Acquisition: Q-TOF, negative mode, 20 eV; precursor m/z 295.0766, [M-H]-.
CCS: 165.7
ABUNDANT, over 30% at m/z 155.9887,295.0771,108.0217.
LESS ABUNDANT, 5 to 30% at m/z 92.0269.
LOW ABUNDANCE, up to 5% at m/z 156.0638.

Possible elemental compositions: C13H16N2O4S (+2.7 ppm), C10H15ClF2N4O2 (-4.3 ppm), C16H12F4O (+4.9 ppm); 47 CHNOPSFCl formulas within 10 ppm
Best-fit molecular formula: C13H16N2O4S
Parent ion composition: C13H15N2O4S-
For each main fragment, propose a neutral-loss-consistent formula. 155.9887 C6H4O3S-; 92.0269 C6H4O-
Exam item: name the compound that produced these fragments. 4-{1-[3-(propan-2-yl)-1,2,4-oxadiazol-5-yl]ethanesulfonyl}phenol
Compound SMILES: c1(C(C)C)noc(C(C)S(=O)(=O)c2ccc(O)cc2)n1
